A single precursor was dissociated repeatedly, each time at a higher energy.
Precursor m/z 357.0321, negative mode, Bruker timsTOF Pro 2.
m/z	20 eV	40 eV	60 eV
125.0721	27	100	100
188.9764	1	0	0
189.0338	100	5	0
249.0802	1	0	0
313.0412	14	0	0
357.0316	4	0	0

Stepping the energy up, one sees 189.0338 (C6H9N2O3S-) lose its lead to 125.0721 (C6H9N2O-).
ADDUCT	[M-H]-
FORMULA	C14H15ClN2O5S
SMILES	Cc1c(C(=O)O)cc(Cl)cc1S(=O)(=O)N1CC(=O)N(C2CC2)C1
